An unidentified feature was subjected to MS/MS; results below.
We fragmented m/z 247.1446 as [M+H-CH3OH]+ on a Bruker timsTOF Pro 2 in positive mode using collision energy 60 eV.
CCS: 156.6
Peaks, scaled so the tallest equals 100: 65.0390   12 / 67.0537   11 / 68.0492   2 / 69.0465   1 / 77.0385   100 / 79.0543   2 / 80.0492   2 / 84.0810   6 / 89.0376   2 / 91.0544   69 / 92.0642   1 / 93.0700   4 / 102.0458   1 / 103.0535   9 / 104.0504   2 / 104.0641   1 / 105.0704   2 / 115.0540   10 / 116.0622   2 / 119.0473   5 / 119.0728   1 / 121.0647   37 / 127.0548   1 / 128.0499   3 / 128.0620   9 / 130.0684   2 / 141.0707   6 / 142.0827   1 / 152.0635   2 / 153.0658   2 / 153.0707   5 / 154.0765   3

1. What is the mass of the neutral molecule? 278.1630
2. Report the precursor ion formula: C14H19N2O2+
3. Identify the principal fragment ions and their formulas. 121.0647 C8H9O+; 91.0544 C7H7+; 77.0385 C6H5+
4. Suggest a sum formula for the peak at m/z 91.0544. C7H7+
5. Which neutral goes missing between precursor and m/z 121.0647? C6H10N2O
6. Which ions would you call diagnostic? 91.0544 = benzyl/tropylium; 77.0385 = phenyl
7. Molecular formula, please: C15H22N2O3
8. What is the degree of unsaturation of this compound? 6
9. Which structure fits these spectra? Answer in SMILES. COC1(CNC(=O)NCc2cccc(CO)c2)CCC1
